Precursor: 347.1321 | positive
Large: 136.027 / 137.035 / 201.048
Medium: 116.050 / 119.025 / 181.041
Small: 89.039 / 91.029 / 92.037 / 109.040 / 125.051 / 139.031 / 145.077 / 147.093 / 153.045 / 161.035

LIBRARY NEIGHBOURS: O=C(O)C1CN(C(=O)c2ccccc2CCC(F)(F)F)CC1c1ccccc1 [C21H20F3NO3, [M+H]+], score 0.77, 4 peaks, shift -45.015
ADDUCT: [M+H]+
FORMULA: C17H16F2N4O2
SMILES: c1(OCC(F)F)ncccc1NC(=O)N(C)Cc1cccc(C#N)c1
INSTRUMENT: Bruker timsTOF Pro 2
COLLISION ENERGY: 40 eV
CCS: 174.9
